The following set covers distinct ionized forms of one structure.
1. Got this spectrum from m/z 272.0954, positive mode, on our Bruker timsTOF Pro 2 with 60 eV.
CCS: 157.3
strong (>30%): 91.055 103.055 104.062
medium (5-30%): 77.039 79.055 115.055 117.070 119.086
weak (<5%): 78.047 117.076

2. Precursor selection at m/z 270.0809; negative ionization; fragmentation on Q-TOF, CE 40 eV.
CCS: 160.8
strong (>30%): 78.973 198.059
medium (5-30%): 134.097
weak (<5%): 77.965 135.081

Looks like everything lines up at 271.0881 from 272.0954 as [M+H]+; 271.0882 from 270.0809 as [M-H]- neutral.
{"formula": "C12H17NO4S", "fragments": "from the [M+H]+ precursor, 119.086 C9H11+; 117.070 C9H9+; 104.062 C8H8+; 103.055 C8H7+; 77.039 C6H5+", "smiles": "Cc1cc(C)c(S(=O)(=O)NCCC(=O)O)c(C)c1"}
